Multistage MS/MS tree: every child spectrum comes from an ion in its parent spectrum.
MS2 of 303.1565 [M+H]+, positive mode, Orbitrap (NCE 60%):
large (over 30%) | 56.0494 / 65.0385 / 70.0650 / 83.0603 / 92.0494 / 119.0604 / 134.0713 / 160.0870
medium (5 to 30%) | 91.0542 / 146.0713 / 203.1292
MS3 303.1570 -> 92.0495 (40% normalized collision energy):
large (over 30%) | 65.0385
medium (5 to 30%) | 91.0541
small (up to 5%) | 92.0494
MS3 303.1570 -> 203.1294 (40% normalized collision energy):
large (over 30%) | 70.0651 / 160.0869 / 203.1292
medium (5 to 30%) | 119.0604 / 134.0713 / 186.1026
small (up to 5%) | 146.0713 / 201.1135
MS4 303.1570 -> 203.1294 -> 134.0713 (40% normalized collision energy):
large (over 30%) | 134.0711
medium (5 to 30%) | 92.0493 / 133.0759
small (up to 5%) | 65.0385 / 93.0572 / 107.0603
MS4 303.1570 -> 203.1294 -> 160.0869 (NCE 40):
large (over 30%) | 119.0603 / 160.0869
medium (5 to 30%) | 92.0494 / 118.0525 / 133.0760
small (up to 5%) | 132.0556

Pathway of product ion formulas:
C14H19N6O2+ -(C8H13N5O2)-> C6H6N+
- Based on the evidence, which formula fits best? C14H18N6O2
- Best-matching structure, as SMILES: CCOC(=O)N1CCN(c2nnnn2-c2ccccc2)CC1
